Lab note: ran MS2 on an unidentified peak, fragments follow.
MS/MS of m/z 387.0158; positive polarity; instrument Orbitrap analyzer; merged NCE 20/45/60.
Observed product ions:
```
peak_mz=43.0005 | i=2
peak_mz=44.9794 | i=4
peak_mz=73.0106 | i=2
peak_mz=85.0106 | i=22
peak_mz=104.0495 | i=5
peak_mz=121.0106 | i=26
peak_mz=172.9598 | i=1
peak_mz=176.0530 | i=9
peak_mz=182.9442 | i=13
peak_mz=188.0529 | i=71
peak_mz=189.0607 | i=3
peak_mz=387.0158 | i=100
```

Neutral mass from [M+H]+: 387.0158 - 1.0073 = 386.0085 Da.
Allowing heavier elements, C18H15BrN2OS fits at -0.8 ppm (RDBE 12).
Explained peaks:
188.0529 C11H10NS+, loss of C7H6BrNO
182.9442 C7H4BrO+, loss of C11H12N2S
176.0530 C10H10NS+, loss of C8H6BrNO
104.0495 C7H6N+, loss of C11H10BrNOS
Give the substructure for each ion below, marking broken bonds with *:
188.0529 *Cc1sc(-c2ccccc2)nc1C
182.9442 *C(=O)c1cccc(Br)c1
176.0530 *c1sc(-c2ccccc2)nc1C
Record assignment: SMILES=Cc1nc(-c2ccccc2)sc1CNC(=O)c1cccc(Br)c1; formula=C18H15BrN2OS
